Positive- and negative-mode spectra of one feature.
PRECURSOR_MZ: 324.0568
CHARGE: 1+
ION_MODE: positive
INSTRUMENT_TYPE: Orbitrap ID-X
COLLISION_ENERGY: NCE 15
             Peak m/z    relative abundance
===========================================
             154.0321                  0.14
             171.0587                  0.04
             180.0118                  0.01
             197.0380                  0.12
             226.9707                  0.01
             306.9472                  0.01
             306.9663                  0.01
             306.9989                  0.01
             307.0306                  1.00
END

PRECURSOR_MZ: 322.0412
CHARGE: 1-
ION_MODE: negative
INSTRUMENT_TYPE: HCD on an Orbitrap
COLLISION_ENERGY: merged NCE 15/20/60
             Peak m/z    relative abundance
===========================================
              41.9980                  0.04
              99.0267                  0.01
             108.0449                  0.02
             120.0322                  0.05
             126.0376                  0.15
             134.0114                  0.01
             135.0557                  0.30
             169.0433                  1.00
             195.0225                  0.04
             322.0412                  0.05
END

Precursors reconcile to 323.0495 from 324.0568 as [M+H]+, 323.0485 from 322.0412 as [M-H]-.
FORMULA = C14H14ClN3O2S
FRAGMENTS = from the [M+H]+ precursor, 307.0306 C14H12ClN2O2S+, 197.0380 C8H9N2O2S+, 171.0587 C7H11N2OS+, 154.0321 C7H8NOS+
SMILES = s1c(C)c(C)c(C(N)=O)c1NC(=O)Nc1ccc(Cl)cc1
